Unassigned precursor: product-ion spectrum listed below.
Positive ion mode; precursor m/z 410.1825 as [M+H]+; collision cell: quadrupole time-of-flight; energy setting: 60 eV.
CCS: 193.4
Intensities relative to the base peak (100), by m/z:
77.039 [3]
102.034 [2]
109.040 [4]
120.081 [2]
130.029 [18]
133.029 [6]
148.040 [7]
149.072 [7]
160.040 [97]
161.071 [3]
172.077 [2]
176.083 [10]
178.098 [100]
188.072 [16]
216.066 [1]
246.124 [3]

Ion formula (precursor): C21H24N5O4+
Formula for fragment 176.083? C9H10N3O+
Give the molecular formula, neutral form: C21H23N5O4
What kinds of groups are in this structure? amide; imide; benzene ring; piperidine; pyrazole
Structural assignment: NC(=O)c1cc(C2CCCN(C(=O)CCCN3C(=O)c4ccccc4C3=O)C2)n[nH]1
Which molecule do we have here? 3-{1-[4-(1,3-dioxo-2,3-dihydro-1H-isoindol-2-yl)butanoyl]piperidin-3-yl}-1H-pyrazole-5-carboxamide
